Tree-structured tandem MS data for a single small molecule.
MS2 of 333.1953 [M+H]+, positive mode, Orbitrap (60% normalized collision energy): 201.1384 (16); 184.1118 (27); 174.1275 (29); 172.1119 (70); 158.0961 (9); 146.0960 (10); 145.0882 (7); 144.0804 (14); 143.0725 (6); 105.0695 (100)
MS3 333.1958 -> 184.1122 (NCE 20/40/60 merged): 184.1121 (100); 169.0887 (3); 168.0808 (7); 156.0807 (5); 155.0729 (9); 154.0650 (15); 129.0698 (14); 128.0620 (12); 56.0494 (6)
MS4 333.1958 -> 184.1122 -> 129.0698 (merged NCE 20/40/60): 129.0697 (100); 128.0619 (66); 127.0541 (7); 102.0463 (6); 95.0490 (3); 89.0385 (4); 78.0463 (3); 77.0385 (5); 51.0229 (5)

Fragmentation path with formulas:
C22H25N2O+ -(C9H11NO)-> C13H14N+ -(C3H5N)-> C10H9+
Question: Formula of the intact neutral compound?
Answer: C22H24N2O
Question: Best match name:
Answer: 1-(1-ETHYL-1,3,4,6-TETRAHYDRO-5H-AZEPINO[5,4,3-CD]INDOL-5-YL)-2-(2-METHYLPHENYL)-1-ETHANONE
Question: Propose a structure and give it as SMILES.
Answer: CCn1cc2c3c(cccc31)CN(C(=O)Cc1ccccc1C)CC2
